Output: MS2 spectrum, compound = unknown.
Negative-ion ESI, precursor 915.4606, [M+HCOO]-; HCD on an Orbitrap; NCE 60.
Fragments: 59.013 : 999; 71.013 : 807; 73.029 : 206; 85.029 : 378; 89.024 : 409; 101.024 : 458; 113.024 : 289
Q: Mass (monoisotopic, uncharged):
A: 870.4613
Q: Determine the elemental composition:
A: C44H70O17
Q: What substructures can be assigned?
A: alcohol; glycoside; steroid-type tetracycle
Q: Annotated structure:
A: CC1CCC2(OC1)OC1CC3C4CC=C5CC(OC6OC(CO)C(OC7OCC(O)C(O)C7O)C(O)C6OC6OC(C)C(O)C(O)C6O)CCC5(C)C4CCC3(C)C1(O)C2C
Q: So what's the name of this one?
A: 17-Hydroxy sprengerinin C
